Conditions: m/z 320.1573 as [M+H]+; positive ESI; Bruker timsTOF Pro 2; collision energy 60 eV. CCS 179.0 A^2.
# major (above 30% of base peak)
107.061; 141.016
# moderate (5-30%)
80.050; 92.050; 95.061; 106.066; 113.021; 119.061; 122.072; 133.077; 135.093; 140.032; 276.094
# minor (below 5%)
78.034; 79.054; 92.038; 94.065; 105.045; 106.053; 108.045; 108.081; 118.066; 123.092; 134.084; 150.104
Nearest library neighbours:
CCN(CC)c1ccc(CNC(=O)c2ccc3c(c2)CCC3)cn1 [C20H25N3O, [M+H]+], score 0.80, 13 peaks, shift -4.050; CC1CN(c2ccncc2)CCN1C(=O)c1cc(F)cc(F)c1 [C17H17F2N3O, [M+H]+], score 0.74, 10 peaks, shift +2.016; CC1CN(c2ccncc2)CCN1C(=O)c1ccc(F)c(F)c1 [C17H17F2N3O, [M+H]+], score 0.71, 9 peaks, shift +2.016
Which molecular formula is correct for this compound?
C17H19F2N3O
Formula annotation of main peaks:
141.016 C7H3F2O+, 113.021 C6H3F2+, 80.050 C5H6N+
Anyone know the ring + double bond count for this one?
9
Identify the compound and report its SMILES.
CCN(CC)c1ccc(CNC(=O)c2ccc(F)cc2F)cn1
